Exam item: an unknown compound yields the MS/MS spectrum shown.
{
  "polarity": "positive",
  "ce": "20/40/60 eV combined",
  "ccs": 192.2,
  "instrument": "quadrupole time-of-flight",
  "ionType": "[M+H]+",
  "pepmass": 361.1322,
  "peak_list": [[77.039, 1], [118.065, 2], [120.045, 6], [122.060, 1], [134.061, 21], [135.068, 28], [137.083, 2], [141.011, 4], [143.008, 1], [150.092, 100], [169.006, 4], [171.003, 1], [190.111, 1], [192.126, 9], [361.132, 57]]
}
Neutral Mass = 360.1241
Formula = C19H21ClN2O3
Smiles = c1ccc(N2CCN(Cc3ccc(C(=O)O)c(Cl)c3)CC2)c(OC)c1
